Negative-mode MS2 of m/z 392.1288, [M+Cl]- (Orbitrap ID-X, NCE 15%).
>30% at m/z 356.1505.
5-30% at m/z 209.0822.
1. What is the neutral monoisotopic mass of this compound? 357.1590
2. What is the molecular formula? C21H19N5O
3. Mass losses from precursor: ClH (hydrogen chloride) to 356.1505
4. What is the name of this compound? 1-(3,4-DIMETHYLPHENYL)-3-[2-(PYRIDIN-4-YL)IMIDAZO[1,2-A]PYRIDIN-3-YL]UREA
5. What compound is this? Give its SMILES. Cc1ccc(NC(=O)Nc2c(-c3ccncc3)nc3ccccn23)cc1C
